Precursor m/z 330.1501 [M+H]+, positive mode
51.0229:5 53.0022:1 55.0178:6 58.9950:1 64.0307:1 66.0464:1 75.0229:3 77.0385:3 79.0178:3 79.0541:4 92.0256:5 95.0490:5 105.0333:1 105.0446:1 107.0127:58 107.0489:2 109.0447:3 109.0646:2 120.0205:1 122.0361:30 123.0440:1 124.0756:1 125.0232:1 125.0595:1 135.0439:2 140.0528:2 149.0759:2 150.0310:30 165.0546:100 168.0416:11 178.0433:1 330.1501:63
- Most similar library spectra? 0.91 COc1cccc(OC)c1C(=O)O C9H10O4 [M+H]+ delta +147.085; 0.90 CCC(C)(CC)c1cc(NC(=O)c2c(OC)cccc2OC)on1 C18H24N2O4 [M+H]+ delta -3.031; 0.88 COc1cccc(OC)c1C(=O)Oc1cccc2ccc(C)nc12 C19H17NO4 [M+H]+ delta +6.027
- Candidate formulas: C19H20FNO3 (+0.3 ppm), C15H19N7S (+1.7 ppm), C14H23F4NOS (-2.5 ppm); 24 CHNOPSFCl formulas within 5 ppm
- What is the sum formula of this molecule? C19H20FNO3
- Annotate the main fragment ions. 165.0546 C9H9O3+, 150.0310 C8H6O3+, 122.0361 C7H6O2+
- Diagnostic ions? 109.0447 = fluorobenzyl; 77.0385 = phenyl
- What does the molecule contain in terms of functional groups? amide; methoxy; benzene ring; pyrrolidine; aryl fluoride
- Report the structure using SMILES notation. COc1cccc(OC)c1C(=O)N1CCC(c2cccc(F)c2)C1
- Which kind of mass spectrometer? Orbitrap ID-X, MSn scans merged into one pseudo-MS2
- Which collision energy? stepped or merged NCE 15/20/30/40/60
